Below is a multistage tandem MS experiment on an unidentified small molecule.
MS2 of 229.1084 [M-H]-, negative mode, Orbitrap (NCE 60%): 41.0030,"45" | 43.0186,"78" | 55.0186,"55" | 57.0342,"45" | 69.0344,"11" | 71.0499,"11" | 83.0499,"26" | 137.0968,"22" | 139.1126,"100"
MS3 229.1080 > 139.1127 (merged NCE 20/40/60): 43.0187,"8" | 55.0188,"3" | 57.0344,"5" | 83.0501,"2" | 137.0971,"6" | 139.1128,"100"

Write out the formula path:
C11H17O5- -(C2H2O4)-> C9H15O-
formula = C11H18O5
class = Medium-chain hydroxy acids and derivatives
smiles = C=C(C(=O)O)C(CCCCCCO)C(=O)O
